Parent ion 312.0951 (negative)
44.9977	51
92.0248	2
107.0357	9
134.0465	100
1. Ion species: [M+HCOO]-
2. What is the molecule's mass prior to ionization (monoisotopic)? 267.0968
3. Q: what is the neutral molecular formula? C10H13N5O4
4. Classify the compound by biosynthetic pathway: Carbohydrates / Nucleosides
5. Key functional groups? alcohol, imidazole, pyrimidine
6. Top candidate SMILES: Nc1ncnc2c1ncn2C1OC(CO)C(O)C1O
7. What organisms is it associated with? Crocus sativus, Ophiocordyceps sinensis, among others
8. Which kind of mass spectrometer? Orbitrap ID-X
9. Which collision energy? 60% (normalized)
